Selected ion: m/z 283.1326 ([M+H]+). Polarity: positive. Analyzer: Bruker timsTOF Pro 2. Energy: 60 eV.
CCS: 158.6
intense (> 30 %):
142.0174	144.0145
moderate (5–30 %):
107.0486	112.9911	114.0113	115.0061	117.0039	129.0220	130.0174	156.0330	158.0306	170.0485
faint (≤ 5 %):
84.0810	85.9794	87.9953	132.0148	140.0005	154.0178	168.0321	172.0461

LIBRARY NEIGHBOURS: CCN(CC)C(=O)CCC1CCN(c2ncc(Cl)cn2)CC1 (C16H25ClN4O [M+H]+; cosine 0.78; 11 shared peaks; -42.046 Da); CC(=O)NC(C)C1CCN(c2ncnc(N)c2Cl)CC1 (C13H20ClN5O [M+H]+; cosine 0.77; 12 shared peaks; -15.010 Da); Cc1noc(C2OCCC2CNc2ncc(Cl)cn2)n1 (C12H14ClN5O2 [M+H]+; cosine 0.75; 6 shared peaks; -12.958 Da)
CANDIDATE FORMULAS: C9H20FN4O3P (-1.4 ppm), C13H19ClN4O (+2.1 ppm), C12H19N4O2P (+2.7 ppm), C13H27ClS2 (+3.7 ppm); 27 CHNOPSFCl formulas within 10 ppm
FORMULA: C13H19ClN4O
PRECURSOR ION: C13H20ClN4O+
SMILES: c1nc(N2CCCN(C(=O)CCC)CC2)ncc1Cl
